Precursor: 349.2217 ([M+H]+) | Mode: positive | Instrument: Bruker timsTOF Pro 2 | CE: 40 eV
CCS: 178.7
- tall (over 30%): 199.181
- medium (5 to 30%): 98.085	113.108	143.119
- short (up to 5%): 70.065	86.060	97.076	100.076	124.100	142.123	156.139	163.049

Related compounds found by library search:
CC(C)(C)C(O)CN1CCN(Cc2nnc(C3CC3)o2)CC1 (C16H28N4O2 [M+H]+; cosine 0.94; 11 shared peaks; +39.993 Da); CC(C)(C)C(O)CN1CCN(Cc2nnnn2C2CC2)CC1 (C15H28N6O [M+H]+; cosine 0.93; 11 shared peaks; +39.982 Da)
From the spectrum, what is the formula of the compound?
C16H27F3N4O
Fragment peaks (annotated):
199.181 C11H23N2O+, 163.049 C6H6F3N2+, 143.119 C7H15N2O+, 142.123 C8H16NO+, 113.108 C6H13N2+, 98.085 C5H10N2+, 97.076 C5H9N2+, 70.065 C4H8N+
RDBE:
4
Structure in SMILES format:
CC(C)(C)C(O)CN1CCN(Cc2nccn2CC(F)(F)F)CC1
